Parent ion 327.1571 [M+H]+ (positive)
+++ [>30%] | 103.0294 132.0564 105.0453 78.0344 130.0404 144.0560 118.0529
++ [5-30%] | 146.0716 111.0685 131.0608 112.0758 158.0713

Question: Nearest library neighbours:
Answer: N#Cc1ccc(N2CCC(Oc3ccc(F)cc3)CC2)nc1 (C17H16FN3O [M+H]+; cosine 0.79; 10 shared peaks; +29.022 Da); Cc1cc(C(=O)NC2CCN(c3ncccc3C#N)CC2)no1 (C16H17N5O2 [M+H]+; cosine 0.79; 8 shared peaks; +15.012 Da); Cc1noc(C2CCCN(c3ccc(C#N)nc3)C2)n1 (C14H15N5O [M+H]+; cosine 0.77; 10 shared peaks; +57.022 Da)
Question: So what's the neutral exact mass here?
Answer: 326.1491
Question: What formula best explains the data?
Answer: C16H18N6O2
Question: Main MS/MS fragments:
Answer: 146.0716 C8H8N3+, 144.0560 C8H6N3+, 132.0564 C7H6N3+, 130.0404 C7H4N3+, 118.0529 C7H6N2+, 105.0453 C6H5N2+, 103.0294 C6H3N2+, 78.0344 C5H4N+
Question: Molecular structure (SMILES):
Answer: Cc1noc(C2COCCN2C2CN(c3cccnc3C#N)C2)n1
Question: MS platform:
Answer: Bruker timsTOF Pro 2
Question: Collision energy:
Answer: 60 eV
Question: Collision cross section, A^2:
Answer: 179.2
